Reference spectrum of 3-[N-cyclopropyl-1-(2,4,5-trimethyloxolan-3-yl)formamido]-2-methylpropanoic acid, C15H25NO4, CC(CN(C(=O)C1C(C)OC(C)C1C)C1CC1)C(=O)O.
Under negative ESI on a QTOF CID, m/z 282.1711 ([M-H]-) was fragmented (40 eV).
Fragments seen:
#m/z|height|ion
82.0299|9|C4H4NO-
95.0504|9|C6H7O-
97.0660|7|C6H9O-
113.0599|5|C6H9O2-
123.0812|4|C8H11O-
124.0765|3|C7H10NO-
125.0963|16|C8H13O-
136.0762|4|C8H10NO-
139.0751|3|C8H11O2-
142.0870|10|C7H12NO2-
152.1084|100|C9H14NO-
196.1343|46|C11H18NO2-
Collision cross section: 169.4
